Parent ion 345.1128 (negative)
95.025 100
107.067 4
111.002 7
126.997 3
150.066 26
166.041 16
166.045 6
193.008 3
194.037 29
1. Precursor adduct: [M-H]-
2. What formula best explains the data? C17H19ClN4O2
3. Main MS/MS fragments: 194.037 C10H9ClNO-; 193.008 C10H6ClO2-; 150.066 C7H8N3O-; 111.002 C6H4Cl-
4. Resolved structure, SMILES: CCc1nn(C)cc1NC(=O)c1cc(N2CCCC2=O)ccc1Cl
5. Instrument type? Bruker timsTOF Pro 2
6. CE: 40 eV
7. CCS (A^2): 190.4
